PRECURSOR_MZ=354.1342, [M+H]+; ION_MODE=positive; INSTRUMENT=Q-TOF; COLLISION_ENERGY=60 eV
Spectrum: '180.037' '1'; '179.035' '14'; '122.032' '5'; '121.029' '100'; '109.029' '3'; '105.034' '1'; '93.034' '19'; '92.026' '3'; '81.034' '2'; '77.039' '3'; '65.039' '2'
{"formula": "C20H19NO5", "name": "2-[4-({3H-spiro[2-benzofuran-1,3'-pyrrolidin]-1'-yl}carbonyl)phenoxy]acetic acid", "smiles": "O=C(O)COc1ccc(C(=O)N2CCC3(C2)OCc2ccccc23)cc1"}
